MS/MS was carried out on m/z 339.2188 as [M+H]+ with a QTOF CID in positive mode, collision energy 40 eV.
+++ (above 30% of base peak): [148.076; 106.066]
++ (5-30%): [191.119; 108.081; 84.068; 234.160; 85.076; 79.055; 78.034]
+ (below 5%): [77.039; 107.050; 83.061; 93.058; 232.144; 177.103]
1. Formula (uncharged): C20H26N4O
2. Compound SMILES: CC(=O)Nc1cccc(CN2CCN(C(C)c3cccnc3)CC2)c1
